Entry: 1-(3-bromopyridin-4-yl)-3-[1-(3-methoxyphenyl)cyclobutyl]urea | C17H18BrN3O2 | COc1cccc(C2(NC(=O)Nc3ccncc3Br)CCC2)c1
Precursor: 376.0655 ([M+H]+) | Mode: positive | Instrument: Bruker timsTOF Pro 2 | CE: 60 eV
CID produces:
strong (>30%): 94.054 172.971
medium (5-30%): 93.046
weak (<5%): 161.096
